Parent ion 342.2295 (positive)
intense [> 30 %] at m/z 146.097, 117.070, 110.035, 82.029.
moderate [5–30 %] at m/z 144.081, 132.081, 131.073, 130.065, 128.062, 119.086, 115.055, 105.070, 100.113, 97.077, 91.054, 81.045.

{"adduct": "[M+H]+", "candidate_formulas": "C19H27N5O (+1.9 ppm), C15H33ClFN3O2 (-6.8 ppm), C16H31N5OS (-7.9 ppm), C12H32N5O4P (+8.9 ppm); 18 CHNOPSFCl formulas within 10 ppm", "formula": "C19H27N5O", "precursor_ion": "C19H28N5O+", "fragments": "146.097 C10H12N+; 131.073 C9H9N+; 117.070 C9H9+; 110.035 C4H4N3O+; 91.054 C7H7+", "smiles": "Cn1cc(C(=O)NC(CN2CCc3ccccc3C2)C(C)(C)C)nn1", "instrument": "Bruker timsTOF Pro 2", "collision_energy": "60 eV", "ccs": "187.3"}
